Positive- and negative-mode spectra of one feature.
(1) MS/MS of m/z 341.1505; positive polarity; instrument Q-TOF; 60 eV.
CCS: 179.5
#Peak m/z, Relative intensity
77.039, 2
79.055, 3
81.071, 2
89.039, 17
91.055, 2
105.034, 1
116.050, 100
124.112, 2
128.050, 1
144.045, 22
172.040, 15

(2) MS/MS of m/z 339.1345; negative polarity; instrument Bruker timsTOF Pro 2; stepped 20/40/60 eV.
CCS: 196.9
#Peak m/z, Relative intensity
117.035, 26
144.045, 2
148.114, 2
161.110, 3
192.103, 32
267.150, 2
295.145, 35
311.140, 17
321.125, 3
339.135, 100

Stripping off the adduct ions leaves 340.1432 from 341.1505 as [M+H]+, 340.1418 from 339.1345 as [M-H]-.
Formula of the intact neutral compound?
C19H20N2O4
Fragmentation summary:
from the [M+H]+ precursor, 172.040 C10H6NO2+, 144.045 C9H6NO+, 116.050 C8H6N+, 89.039 C7H5+, 79.055 C6H7+
Deduced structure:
O=C(O)C1CC2CCCCC2N1C(=O)c1coc(-c2ccccc2)n1
